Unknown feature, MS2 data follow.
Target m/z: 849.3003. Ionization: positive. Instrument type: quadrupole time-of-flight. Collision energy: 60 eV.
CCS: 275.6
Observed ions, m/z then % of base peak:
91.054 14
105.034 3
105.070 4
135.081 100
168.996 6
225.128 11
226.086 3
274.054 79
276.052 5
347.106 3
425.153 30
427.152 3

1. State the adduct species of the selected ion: [2M+H]+
2. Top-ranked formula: C23H24N2O4S
3. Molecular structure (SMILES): COc1ccccc1CCNC(=O)c1cccc(S(=O)(=O)NCc2ccccc2)c1
